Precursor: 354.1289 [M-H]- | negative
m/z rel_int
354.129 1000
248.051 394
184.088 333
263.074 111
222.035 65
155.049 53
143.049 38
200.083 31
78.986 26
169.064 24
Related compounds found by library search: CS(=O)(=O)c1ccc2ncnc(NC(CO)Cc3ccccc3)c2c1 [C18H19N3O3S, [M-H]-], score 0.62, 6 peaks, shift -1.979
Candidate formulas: C11H23ClFN7OS (+1.2 ppm), C19H21N3O2S (+2.1 ppm), C12H24ClFN5O2P (+6.1 ppm); 71 CHNOPSFCl formulas within 10 ppm
Identify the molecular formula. C19H21N3O2S
Write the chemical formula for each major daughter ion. 263.074 C12H13N3O2S-; 184.088 C11H10N3-
What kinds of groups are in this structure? sulfone; benzene ring; pyrimidine
What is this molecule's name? 6-methanesulfonyl-N-(1-phenylbutan-2-yl)quinazolin-4-amine
Canonical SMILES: CCC(Cc1ccccc1)Nc1ncnc2ccc(S(C)(=O)=O)cc12
MS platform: Bruker timsTOF Pro 2
CE: 20/40/60 eV combined
CCS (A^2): 188.5
